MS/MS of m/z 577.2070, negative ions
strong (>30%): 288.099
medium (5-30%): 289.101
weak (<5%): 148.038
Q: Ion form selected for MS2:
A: [2M-H]-
Q: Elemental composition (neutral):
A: C14H15N3O4
Q: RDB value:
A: 9
Q: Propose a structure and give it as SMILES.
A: Cc1noc(C)c1C(=O)NC(Cc1ccncc1)C(=O)O
Q: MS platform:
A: Bruker timsTOF Pro 2
Q: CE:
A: 20 eV
Q: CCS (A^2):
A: 230.3
